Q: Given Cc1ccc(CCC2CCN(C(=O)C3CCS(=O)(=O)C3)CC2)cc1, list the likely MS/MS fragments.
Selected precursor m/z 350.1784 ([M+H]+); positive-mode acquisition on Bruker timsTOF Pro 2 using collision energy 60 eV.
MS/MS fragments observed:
73.011:4[C3H5S+] 77.039:5[C6H5+] 79.055:7[C6H7+] 85.011:11 91.054:6[C7H7+] 105.070:100[C8H9+] 119.086:6[C9H11+] 129.001:12[C5H5O2S+] 131.086:23[C10H11+] 145.102:13[C11H13+] 159.117:5[C12H15+] 204.175:33[C14H22N+]
CCS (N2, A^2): 190.3
